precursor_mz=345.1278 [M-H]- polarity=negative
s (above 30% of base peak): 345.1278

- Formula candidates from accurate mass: C18H22N2O3S (-0.1 ppm), C12H28Cl2N4OS (-2.9 ppm), C16H27O4PS (-4.9 ppm); 42 CHNOPSFCl formulas within 5 ppm
- What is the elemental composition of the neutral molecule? C18H22N2O3S
- Looking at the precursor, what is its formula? C18H21N2O3S-
- Which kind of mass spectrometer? Orbitrap ID-X
- CE: NCE 20%
